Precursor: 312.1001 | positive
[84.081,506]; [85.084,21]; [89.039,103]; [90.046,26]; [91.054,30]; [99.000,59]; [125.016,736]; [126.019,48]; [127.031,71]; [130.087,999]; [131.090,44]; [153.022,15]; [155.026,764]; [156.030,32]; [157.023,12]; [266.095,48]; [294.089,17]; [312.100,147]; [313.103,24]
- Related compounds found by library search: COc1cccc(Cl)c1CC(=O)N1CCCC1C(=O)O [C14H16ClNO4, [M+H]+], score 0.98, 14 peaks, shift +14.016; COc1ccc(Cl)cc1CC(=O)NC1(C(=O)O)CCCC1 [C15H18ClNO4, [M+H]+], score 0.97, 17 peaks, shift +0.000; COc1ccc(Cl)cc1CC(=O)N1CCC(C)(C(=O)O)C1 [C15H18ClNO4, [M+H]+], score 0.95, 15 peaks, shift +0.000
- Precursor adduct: [M+H]+
- Computed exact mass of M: 311.0924
- What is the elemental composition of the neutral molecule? C15H18ClNO4
- Main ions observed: 155.026 C8H8ClO+, 130.087 C6H12NO2+, 125.016 C7H6Cl+, 89.039 C7H5+, 84.081 C5H10N+
- Which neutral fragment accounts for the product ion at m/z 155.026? C7H11NO3
- Structure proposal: COc1ccc(Cl)cc1CC(=O)N1CCCCC1C(=O)O
- MS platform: Bruker timsTOF Pro 2
- Energy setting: 20/40/60 eV combined
- CCS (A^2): 169.5
